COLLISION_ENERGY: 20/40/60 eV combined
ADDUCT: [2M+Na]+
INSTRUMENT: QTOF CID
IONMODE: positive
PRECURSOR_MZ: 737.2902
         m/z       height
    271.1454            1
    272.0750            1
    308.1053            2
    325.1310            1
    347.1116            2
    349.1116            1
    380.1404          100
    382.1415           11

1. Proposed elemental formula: C19H23N3O2S
2. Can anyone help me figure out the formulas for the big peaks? 380.1404 C19H23N3NaO2S+
3. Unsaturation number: 10
4. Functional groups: amide, pyridine, piperidine, thiophene
5. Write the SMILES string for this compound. Cc1ccc(NC(=O)C2CCCN(C(=O)c3cc(C)c(C)s3)C2)nc1
